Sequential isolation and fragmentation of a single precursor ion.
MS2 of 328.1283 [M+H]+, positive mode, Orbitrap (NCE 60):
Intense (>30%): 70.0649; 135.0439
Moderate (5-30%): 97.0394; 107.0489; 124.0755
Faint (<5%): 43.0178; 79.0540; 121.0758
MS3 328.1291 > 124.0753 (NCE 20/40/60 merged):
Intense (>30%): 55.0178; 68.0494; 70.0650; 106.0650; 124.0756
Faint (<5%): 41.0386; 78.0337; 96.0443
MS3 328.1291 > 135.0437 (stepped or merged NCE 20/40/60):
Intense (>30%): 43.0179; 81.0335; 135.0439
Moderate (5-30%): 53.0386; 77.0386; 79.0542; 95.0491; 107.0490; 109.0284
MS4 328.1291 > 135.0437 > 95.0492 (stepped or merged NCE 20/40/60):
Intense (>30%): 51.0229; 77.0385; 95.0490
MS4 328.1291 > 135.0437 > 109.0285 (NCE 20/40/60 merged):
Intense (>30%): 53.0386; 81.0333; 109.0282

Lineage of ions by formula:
C17H18N3O4+ -(C10H8N2O3)-> C7H10NO+
C17H18N3O4+ -(C9H11N3O2)-> C8H7O2+ -(C2O)-> C6H7O+
C17H18N3O4+ -(C9H11N3O2)-> C8H7O2+ -(C2H2)-> C6H5O2+
1. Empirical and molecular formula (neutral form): C17H17N3O4
2. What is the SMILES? c12ccccc1OC(C(=O)N1CCC(Oc3cccnn3)C1)CO2
